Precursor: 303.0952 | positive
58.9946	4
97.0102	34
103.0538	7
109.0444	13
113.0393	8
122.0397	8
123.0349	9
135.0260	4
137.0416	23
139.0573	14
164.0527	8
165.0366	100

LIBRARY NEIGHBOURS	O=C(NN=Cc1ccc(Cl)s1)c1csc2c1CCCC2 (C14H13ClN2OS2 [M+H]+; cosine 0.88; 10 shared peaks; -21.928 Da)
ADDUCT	[M+H]+
CANDIDATE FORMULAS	C8H19N2O8P (+0.1 ppm), C11H10N8O3 (+1.1 ppm), C8H14ClF3N6O (+3.2 ppm), C16H15FN2OS (-3.3 ppm), C10H14F4N2O4 (-3.5 ppm); 28 CHNOPSFCl formulas within 5 ppm
FORMULA	C16H15FN2OS
DIAGNOSTIC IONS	109.0444 = fluorobenzyl
SMILES	O=C(NN=Cc1cccc(F)c1)c1csc2c1CCCC2
INSTRUMENT	Orbitrap ID-X
COLLISION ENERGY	NCE 60%
